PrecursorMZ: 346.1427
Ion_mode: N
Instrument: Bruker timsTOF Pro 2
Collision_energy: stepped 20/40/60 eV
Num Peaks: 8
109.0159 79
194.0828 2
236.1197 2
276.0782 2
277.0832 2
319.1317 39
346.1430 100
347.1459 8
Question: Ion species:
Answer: [M-H]-
Question: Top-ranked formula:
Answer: C18H17N7O
Question: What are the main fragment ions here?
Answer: 109.0159 C3HN4O-
Question: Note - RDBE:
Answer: 14
Question: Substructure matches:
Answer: amide; benzene ring; pyridine; pyrazole
Question: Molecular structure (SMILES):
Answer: CC(C)n1ncc2c(C(=O)Nc3nnc[nH]3)cc(-c3ccccc3)nc21
